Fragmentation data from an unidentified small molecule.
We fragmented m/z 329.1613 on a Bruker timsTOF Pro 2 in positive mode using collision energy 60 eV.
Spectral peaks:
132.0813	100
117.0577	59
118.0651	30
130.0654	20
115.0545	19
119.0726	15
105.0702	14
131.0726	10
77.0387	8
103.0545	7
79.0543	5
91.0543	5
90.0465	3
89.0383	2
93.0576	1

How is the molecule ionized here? [M+H]+
Molecular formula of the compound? C17H20N4O3
Contained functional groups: ester; amide; aniline nitrogen; benzene ring; pyrazole
Enter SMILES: CCOC(=O)c1cnn(C)c1NC(=O)CN1CCc2ccccc21
